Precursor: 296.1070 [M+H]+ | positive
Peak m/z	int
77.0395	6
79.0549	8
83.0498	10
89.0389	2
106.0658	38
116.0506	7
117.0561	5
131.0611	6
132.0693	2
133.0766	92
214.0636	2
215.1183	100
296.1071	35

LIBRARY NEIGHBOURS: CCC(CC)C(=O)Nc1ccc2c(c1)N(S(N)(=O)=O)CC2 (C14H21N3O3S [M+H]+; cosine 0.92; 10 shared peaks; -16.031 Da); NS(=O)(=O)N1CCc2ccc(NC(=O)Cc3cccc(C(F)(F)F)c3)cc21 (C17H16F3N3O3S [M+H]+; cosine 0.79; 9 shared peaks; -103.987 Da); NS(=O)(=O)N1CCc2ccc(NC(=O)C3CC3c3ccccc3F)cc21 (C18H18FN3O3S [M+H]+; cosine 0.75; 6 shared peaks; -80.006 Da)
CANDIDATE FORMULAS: C13H17N3O3S (+2.2 ppm), C11H19FNO5P (+4.2 ppm), C7H17ClF3N5O2 (-8.7 ppm), C10H21N3O3S2 (-9.2 ppm); 34 CHNOPSFCl formulas within 10 ppm
FORMULA: C13H17N3O3S
FRAGMENTS: 215.1183 C13H15N2O+, 133.0766 C8H9N2+, 116.0506 C8H6N+, 106.0658 C7H8N+, 83.0498 C5H7O+
DIAGNOSTIC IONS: 77.0395 = phenyl
GROUPS: amide, aniline nitrogen, sulfonamide, benzene ring
SMILES: O=S(N)(=O)N1CCc2ccc(NC(=O)C3CC3C)cc21
INSTRUMENT: Bruker timsTOF Pro 2
COLLISION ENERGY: 20/40/60 eV combined
CCS: 169.1
